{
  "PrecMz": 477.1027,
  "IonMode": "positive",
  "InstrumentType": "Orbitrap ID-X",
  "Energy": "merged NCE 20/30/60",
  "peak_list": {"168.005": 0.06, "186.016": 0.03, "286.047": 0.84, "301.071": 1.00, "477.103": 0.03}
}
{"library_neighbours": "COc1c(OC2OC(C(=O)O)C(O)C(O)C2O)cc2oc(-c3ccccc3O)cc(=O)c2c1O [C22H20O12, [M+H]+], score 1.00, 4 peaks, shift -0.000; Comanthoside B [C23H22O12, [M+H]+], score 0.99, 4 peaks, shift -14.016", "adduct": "[M+H]+", "formula": "C22H20O12", "fragments": "301.071 C16H13O6+; 286.047 C15H10O6+", "class": "Flavonoid glycosides", "smiles": "COc1c(OC2OC(C(=O)O)C(O)C(O)C2O)cc2oc(-c3ccc(O)cc3)cc(=O)c2c1O", "name": "6-O-Methylscutellarin"}
